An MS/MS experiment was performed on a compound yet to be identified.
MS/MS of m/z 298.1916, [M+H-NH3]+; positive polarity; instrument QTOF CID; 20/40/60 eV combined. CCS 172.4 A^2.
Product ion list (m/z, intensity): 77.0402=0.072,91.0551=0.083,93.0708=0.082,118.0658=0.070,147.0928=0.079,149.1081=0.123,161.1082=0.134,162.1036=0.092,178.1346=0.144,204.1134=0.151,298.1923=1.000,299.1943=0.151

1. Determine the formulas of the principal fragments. 204.1134 C11H14N3O+; 178.1346 C10H16N3+; 161.1082 C10H13N2+
2. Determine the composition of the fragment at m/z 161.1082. C10H13N2+
3. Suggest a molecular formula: C18H26N4O
4. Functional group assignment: amide; primary amine; aniline nitrogen; pyridine
5. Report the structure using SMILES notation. CN(C)c1nccc2c1CN(C(=O)C1CC3CC(N)C3C1)CC2
